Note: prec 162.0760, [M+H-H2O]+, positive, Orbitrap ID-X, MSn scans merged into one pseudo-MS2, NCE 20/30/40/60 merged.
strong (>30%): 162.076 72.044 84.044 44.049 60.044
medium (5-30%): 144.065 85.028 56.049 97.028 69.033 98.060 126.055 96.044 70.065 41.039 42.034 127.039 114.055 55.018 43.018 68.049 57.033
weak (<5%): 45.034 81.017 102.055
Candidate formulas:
C6H13NO5 (-0.5 ppm)
Formula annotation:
C6H13NO5
Fragmentation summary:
84.044 C4H6NO+; 72.044 C3H6NO+; 44.049 C2H6N+
The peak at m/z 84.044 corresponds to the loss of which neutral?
C2H6O3
Class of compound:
Organooxygen compounds / Carbohydrates and carbohydrate conjugates
Resolved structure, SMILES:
NC(C=O)C(O)C(O)C(O)CO
Name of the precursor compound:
2-Amino-2-deoxymannose
